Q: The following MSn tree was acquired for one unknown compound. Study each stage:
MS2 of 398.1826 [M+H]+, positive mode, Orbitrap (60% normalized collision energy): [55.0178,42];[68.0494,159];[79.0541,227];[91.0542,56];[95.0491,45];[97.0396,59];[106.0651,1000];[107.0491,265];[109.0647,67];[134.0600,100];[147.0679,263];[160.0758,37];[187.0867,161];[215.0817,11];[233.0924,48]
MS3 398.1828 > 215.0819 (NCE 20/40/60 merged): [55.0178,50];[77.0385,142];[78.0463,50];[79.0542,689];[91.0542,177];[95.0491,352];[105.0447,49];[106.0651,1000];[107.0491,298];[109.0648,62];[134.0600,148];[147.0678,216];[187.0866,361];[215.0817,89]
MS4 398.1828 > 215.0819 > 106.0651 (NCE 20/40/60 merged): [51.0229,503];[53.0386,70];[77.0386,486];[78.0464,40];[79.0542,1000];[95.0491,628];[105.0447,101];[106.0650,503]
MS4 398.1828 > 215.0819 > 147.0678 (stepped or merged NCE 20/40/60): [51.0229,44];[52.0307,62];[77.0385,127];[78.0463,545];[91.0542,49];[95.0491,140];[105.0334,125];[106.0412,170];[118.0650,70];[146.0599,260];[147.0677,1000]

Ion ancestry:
C20H24N5O4+ -(C8H13N3O2)-> C12H11N2O2+ -(C5H3NO2)-> C7H8N+
C20H24N5O4+ -(C8H13N3O2)-> C12H11N2O2+ -(C3H2NO)-> C9H9NO+
What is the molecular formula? C20H23N5O4
Which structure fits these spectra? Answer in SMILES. CCc1nnc(C2CC(O)CN2C(=O)C2=NN(c3cccc(C)c3)C(=O)CC2)o1
